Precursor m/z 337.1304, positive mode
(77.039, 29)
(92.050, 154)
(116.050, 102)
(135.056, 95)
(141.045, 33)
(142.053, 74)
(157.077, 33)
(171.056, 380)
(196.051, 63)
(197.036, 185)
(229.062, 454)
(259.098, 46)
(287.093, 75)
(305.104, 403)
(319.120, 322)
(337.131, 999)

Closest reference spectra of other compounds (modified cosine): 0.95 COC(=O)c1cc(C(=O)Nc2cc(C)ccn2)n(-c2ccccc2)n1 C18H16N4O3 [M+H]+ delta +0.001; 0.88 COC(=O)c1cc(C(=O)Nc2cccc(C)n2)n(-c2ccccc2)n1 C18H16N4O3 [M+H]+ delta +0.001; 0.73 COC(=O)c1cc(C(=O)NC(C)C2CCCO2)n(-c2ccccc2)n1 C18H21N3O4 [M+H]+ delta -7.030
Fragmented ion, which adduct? [M+H]+
What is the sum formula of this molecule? C18H16N4O3
Precursor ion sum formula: C18H17N4O3+
Assigned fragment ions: 319.120 C18H15N4O2+; 305.104 C17H13N4O2+; 229.062 C12H9N2O3+; 197.036 C11H5N2O2+; 171.056 C10H7N2O+
Can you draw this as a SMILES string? COC(=O)c1cc(C(=O)Nc2ccc(C)cn2)n(-c2ccccc2)n1
MS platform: Bruker timsTOF Pro 2
CE: 20/40/60 eV combined
